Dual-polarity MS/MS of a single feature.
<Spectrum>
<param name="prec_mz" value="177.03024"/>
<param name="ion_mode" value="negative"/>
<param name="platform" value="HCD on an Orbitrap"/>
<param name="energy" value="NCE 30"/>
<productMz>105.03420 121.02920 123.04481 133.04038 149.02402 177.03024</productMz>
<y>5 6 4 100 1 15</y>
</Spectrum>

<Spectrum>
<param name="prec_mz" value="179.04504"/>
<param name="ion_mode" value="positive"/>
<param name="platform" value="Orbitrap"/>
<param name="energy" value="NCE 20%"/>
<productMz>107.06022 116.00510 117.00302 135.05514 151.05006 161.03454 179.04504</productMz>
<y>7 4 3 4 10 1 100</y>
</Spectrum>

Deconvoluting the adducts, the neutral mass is 178.0375 from 177.03024 as [M-H]-; 178.0378 from 179.04504 as [M+H]+.
Question: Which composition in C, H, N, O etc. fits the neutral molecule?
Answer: C8H6N2O3
Question: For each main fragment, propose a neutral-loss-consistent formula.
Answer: from the [M-H]- precursor, 133.04038 C7H5N2O-
Question: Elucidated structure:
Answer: O=C(O)c1ccc2[nH][nH]c(=O)c2c1
